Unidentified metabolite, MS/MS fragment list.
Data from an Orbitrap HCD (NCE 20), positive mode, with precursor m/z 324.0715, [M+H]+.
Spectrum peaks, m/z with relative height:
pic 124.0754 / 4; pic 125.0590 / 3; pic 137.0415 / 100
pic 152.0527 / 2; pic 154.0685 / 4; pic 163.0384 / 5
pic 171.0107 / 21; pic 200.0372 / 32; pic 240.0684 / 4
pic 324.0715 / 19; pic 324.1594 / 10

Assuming [M+H]+, subtracting the adduct gives 324.0715 - 1.0073 = 323.0642 Da for the neutral.
33 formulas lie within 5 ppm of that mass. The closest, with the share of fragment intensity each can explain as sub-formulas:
C12H15F2NO5S +1.0 ppm, 100%
C15H17NO3S2 -2.4 ppm, 100%
C15H14FNO4S +4.5 ppm, 100%
Equal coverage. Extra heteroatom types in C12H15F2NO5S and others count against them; C15H17NO3S2 stands (-2.4 ppm, RDBE 8).
Proposed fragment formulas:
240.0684 C11H14NO3S+, loss of C4H4S
200.0372 C8H10NO3S+, loss of C7H8S
171.0107 C7H7O3S+, loss of C8H11NS
154.0685 C8H12NS+, loss of C7H6O3S
137.0415 C8H9S+, loss of C7H9NO3S
Fragment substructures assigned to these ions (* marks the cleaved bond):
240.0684 *C1CCN(S(=O)(=O)c2cccc(OC)c2)C1
171.0107 *S(=O)(=O)c1cccc(OC)c1
154.0685 *N1CCC(c2cccs2)C1
137.0415 *CCC(C*)c1cccs1
The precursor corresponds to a C15H17NO3S2 species with structure c1(S(=O)(=O)N2CCC(c3cccs3)C2)cccc(OC)c1.
